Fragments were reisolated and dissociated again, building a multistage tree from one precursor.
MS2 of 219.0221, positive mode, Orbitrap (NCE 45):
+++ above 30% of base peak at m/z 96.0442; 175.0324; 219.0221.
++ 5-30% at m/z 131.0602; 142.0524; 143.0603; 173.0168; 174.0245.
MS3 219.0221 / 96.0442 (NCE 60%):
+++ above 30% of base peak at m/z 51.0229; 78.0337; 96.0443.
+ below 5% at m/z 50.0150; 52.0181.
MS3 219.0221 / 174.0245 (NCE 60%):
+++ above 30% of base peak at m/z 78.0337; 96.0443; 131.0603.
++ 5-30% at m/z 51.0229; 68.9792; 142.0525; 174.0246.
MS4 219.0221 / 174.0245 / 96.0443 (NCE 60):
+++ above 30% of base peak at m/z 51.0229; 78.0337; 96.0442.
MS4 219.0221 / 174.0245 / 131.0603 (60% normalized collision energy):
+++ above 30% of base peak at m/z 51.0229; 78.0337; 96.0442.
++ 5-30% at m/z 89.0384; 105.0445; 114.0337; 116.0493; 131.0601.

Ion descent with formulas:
C10H7N2O2S+, minus CHO2 gives C9H6N2S+
adduct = [M+H]+
formula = C10H6N2O2S
smiles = O=C(O)c1cc2c(nc3ccccn32)s1
